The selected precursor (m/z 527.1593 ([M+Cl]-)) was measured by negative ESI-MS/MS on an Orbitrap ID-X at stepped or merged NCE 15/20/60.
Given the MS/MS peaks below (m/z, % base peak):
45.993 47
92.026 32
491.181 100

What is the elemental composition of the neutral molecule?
C27H28N2O7
Identify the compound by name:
cilnidipine
Elucidated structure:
COCCOC(=O)C1=C(C)NC(C)=C(C(=O)OCC=Cc2ccccc2)C1c1cccc([N+](=O)[O-])c1
